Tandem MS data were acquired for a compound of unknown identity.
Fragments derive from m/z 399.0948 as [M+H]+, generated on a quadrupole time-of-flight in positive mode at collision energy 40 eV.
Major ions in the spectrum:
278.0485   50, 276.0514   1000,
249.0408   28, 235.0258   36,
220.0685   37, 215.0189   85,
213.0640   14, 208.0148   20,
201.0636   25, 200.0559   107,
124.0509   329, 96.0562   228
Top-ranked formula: C16H14ClF3N6O
Structure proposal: c1cc(C(F)(F)F)cc(-n2nc(C)cc2NC(=O)CCc2nnc[nH]2)c1Cl
Known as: N-{1-[2-chloro-5-(trifluoromethyl)phenyl]-3-methyl-1H-pyrazol-5-yl}-3-(4H-1,2,4-triazol-3-yl)propanamide
